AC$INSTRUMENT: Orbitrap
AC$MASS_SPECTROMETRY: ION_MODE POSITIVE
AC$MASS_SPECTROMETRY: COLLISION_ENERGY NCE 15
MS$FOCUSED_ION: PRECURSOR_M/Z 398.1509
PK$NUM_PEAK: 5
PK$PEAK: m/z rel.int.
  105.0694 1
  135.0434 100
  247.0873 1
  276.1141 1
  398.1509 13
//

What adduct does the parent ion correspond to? [M+H]+. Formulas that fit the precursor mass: C21H20FN3O4 (-0.4 ppm), C15H25ClF5NO3 (-1.7 ppm), C24H19F4N (-4.4 ppm), C19H20ClN7O (+4.6 ppm); 62 CHNOPSFCl formulas within 5 ppm. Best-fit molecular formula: C21H20FN3O4. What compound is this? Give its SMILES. CCCOc1cn(-c2ccc(F)cc2)nc1C(=O)NCc1ccc2c(c1)OCO2.
